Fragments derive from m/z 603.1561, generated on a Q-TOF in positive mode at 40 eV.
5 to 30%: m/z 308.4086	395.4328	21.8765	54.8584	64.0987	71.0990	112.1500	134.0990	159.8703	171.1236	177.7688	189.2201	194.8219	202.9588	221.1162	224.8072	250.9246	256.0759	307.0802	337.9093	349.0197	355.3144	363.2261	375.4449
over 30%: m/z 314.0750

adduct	[2M+Na]+
formula	C13H14N4O2S
